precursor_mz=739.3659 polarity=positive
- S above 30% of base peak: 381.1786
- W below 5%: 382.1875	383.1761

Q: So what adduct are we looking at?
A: [2M+Na]+
Q: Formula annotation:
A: C20H26N2O4
Q: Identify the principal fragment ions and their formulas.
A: 381.1786 C20H26N2NaO4+
Q: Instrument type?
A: Bruker timsTOF Pro 2
Q: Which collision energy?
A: 60 eV
Q: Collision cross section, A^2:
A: 248.3
